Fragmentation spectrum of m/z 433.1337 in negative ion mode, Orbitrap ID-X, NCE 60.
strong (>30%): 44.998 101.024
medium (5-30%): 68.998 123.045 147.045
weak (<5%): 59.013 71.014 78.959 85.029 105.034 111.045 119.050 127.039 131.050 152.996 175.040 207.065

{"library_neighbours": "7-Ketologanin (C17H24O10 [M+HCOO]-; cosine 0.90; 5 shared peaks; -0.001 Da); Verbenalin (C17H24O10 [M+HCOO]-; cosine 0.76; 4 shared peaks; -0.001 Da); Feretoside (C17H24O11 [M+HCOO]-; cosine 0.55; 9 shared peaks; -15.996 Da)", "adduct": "[M+HCOO]-", "candidate_formulas": "C13H23ClF6N2O2 (+0.7 ppm), C13H20N6O8 (+3.2 ppm), C11H17FN10O5 (-3.2 ppm), C17H24O10 (-3.7 ppm); 66 CHNOPSFCl formulas within 5 ppm", "formula": "C17H24O10", "rdbe": "6", "class": "Prenol lipids / Terpene glycosides", "np_class": "Terpenoids; Monoterpenoids", "smiles": "COC(=O)C1=COC(OC2OC(CO)C(O)C(O)C2O)C2C(CO)=CCC12", "name": "Geniposide", "main_family": "Rubiaceae"}
